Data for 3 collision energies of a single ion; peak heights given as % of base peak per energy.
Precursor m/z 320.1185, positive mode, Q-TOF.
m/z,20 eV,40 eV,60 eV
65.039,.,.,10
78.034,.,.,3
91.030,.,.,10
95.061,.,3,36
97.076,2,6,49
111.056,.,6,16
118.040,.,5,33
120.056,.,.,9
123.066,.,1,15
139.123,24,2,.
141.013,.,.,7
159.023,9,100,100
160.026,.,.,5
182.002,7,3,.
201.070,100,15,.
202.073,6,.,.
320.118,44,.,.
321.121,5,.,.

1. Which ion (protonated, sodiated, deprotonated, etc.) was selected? [M+H]+
2. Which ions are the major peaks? 201.070 C8H13N2O2S+, 139.123 C8H15N2+, 118.040 C6H4N3+, 97.076 C5H9N2+, 95.061 C5H7N2+
3. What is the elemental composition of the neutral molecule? C14H17N5O2S
4. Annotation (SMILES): Cc1nn(C(C)C)c(C)c1S(=O)(=O)Nc1ccnc(C#N)c1
